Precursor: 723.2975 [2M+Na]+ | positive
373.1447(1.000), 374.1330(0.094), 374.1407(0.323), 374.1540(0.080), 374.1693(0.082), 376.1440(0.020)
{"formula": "C20H19FN4O", "instrument": "Bruker timsTOF Pro 2", "collision_energy": "20 eV", "ccs": "248.7"}
